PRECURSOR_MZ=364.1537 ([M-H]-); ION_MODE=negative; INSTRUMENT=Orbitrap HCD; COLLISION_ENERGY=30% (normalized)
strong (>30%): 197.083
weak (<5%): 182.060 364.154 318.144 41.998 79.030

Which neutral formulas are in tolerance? C20H22F3NO2 (+2.0 ppm), C18H19N7O2 (+2.6 ppm), C12H26F3N3O4S (+3.7 ppm), C20H25F2NOS (-4.1 ppm), C12H27ClF3N5S (-4.9 ppm); 34 CHNOPSFCl formulas within 5 ppm. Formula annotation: C18H19N7O2. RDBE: 13. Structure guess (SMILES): c1(NC(=O)C(OC)c2cnn(C)c2)[nH]nc2c1c(-c1ccccc1)nn2C.
